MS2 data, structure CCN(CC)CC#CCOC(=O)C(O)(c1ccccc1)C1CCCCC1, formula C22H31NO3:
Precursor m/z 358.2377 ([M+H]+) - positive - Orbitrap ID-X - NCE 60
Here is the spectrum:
-----
54.0336 (0.28) (C3H4N+)
58.0648 (0.59) (C3H8N+)
72.0804 (1.00) (C4H10N+)
79.0538 (0.23) (C6H7+)
91.0538 (0.22) (C7H7+)
105.0331 (0.39) (C7H5O+)
107.0487 (0.26) (C7H7O+)
142.1223 (0.30) (C8H16NO+)
-----
